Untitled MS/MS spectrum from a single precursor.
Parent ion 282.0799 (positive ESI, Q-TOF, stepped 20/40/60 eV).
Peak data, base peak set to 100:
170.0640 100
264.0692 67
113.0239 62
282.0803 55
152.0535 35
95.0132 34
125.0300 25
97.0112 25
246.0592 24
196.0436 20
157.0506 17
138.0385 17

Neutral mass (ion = [M+H]+): 282.0799 - 1.0073 = 281.0726 Da.
Note: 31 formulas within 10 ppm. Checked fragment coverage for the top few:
C13H15NO4S +1.6 ppm, 100%
C10H16FNO5S -2.5 ppm, 95%
C8H16ClN5O2S +4.6 ppm, 100%
C7H16N5O3PS +5.3 ppm, 100%
Parsimony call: C13H15NO4S (+1.6 ppm, RDBE 7) beats C8H16ClN5O2S, which covers the fragments equally but needs more heteroatom kinds.
Taking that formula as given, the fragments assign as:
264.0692 C13H14NO3S+, loss of water (H2O)
170.0640 C8H12NOS+, loss of C5H4O3
152.0535 C8H10NS+, loss of C5H6O4
113.0239 C5H5O3+, loss of C8H11NOS
95.0132 C5H3O2+, loss of C8H13NO2S
The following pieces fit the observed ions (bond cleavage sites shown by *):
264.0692 *C(=O)C1(C(=O)N2CCOC(c3cccs3)C2)CC1
170.0640 *N1CCOC(c2cccs2)C1
113.0239 *C(=O)C1(C(=O)O)CC1
95.0132 *C(=O)C1(C(*)=O)CC1
Confirmed: O=C(O)C1(C(=O)N2CCOC(c3cccs3)C2)CC1 (C13H15NO4S).
